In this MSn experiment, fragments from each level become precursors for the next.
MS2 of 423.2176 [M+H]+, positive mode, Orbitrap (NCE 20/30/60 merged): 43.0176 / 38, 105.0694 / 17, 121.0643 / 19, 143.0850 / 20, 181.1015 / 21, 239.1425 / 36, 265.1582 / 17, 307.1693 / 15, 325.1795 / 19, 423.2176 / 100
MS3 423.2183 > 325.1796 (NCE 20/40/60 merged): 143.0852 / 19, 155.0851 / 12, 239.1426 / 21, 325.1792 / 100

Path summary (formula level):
C23H32FO6+ -(C2H7FO3)-> C21H25O3+
Formula: C23H31FO6
Name: Fludrocortisone acetate
Smiles: CC(=O)OCC(=O)C1(O)CCC2C3CCC4=CC(=O)CCC4(C)C3(F)C(O)CC21C
